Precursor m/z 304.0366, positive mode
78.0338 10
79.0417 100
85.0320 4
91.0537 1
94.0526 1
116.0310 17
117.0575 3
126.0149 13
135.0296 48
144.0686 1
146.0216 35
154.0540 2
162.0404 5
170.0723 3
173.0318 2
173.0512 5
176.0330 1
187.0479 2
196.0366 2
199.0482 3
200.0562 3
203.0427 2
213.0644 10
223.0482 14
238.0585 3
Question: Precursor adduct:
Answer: [M+H]+
Question: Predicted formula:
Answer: C11H8F3N3O2S
Question: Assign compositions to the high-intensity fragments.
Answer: 146.0216 C6H3F3N+; 126.0149 C6H2F2N+; 79.0417 C5H5N+; 78.0338 C5H4N+
Question: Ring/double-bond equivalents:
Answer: 8
Question: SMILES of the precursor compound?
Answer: O=S(=O)(Nc1cc(C(F)(F)F)ccn1)c1cccnc1
Question: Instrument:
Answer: Bruker timsTOF Pro 2
Question: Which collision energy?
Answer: 60 eV
Question: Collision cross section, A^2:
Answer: 167.3
